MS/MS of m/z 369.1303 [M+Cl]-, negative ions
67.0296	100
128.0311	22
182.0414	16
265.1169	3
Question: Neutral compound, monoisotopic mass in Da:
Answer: 334.1605
Question: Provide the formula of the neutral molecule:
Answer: C17H20F2N4O
Question: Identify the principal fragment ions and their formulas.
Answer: 128.0311 C6H4F2N-, 67.0296 C3H3N2-
Question: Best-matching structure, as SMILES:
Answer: CC(C(=O)Nc1ccc(F)c(F)c1)N1CCCC(n2cccn2)C1
Question: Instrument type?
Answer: Orbitrap ID-X
Question: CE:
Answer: NCE 60%
